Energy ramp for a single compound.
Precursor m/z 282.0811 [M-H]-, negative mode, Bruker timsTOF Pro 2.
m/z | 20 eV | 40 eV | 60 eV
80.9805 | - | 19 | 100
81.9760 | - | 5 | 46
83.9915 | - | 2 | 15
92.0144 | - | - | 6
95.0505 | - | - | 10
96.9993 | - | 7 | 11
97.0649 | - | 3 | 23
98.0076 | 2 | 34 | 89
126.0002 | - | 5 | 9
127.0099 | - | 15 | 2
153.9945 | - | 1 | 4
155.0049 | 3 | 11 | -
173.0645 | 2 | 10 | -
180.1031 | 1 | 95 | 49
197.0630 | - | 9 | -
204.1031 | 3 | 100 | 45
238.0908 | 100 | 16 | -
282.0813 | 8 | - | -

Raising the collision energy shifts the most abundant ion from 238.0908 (C12H16NO2S-) to 80.9805 (C4HS-).
{"fragments": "238.0908 C12H16NO2S-; 155.0049 C6H5NO2S-; 127.0099 C5H5NOS-; 98.0076 C4H4NS-; 97.0649 C6H9O-; 96.9993 C4H3NS-; 80.9805 C4HS-", "formula": "C13H17NO4S", "smiles": "O=C(COC1CCCCC1)Nc1cc(C(=O)O)cs1"}
